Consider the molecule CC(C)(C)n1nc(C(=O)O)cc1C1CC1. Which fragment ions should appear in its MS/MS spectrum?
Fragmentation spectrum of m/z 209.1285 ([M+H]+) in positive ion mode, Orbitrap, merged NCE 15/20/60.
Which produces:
153.066 999 C7H9N2O2+
95.049 186
135.055 101 C7H7N2O+
57.070 100 C4H9+
77.038 64
53.002 59
209.129 49 C11H17N2O2+
53.038 42
105.044 40 C6H5N2+
